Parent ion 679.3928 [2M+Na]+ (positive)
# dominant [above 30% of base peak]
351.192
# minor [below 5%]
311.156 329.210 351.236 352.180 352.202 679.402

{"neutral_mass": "328.2012", "formula": "C17H24N6O", "precursor_ion": "C34H48N12NaO2+", "instrument": "Bruker timsTOF Pro 2", "collision_energy": "stepped 20/40/60 eV", "ccs": "251.7"}
